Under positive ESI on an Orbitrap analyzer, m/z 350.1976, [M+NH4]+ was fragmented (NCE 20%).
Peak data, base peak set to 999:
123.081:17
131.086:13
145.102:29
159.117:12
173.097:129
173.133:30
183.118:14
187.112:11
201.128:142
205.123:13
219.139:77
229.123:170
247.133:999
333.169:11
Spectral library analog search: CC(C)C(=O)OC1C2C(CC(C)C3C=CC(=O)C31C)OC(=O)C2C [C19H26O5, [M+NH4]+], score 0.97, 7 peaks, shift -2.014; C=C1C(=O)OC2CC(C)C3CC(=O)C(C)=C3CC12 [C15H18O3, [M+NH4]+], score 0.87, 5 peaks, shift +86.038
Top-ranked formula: C19H24O5
Give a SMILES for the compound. C=C(C)C(=O)OC1C2C(CC(C)C3C=CC(=O)C31C)OC(=O)C2C
Name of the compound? Arnicolide D
Source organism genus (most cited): Arnica
